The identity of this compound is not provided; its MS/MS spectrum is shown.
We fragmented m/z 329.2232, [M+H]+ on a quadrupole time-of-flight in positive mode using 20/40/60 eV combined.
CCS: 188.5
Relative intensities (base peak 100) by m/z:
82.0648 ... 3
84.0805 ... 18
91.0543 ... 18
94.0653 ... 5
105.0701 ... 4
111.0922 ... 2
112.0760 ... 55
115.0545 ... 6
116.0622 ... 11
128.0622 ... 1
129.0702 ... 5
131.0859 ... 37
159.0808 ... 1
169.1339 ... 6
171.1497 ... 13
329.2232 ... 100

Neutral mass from [M+H]+: 329.2232 - 1.0073 = 328.2159 Da.
10 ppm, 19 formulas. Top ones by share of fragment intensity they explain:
C17H29FN2O3 -0.9 ppm, 55%
C20H28N2O2 +2.6 ppm, 89%
C13H25FN8O +7.3 ppm, 82%
C17H32N2O2S -7.7 ppm, 55%
C20H28N2O2 explains the most fragment signal, so it is taken as the formula (+2.6 ppm, 8 rings plus double bonds).
Formulas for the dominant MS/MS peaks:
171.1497 C9H19N2O+, loss of C11H10O
169.1339 C9H17N2O+, loss of C11H12O
131.0859 C10H11+, loss of C10H18N2O2
116.0622 C9H8+, loss of C11H21N2O2
115.0545 C9H7+, loss of C11H22N2O2
112.0760 C6H10NO+, loss of C14H19NO
94.0653 C6H8N+, loss of C14H21NO2
91.0543 C7H7+, loss of C13H22N2O2; benzyl/tropylium
84.0805 C5H10N+, loss of C15H19NO2; tetrahydropyridinium (piperidine type)
Record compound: 1-[4-(4-methylphenyl)but-3-enoyl]-N-(propan-2-yl)piperidine-4-carboxamide [C20H28N2O2] Cc1ccc(C=CCC(=O)N2CCC(C(=O)NC(C)C)CC2)cc1
